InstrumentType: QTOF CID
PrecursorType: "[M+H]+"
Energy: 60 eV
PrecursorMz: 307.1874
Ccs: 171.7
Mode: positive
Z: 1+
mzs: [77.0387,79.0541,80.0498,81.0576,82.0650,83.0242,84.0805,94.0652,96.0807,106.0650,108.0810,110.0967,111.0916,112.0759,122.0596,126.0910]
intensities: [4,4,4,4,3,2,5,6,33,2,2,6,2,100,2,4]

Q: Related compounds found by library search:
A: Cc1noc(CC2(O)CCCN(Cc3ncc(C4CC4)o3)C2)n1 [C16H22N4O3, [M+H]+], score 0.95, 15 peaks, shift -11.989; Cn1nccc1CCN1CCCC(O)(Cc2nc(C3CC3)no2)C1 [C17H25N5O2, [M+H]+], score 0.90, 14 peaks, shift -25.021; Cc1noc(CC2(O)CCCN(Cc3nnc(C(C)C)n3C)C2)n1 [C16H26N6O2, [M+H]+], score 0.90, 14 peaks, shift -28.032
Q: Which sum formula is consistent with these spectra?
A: C14H22N6O2
Q: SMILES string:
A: CCn1ncnc1CN1CCCC(O)(Cc2nc(C)no2)C1
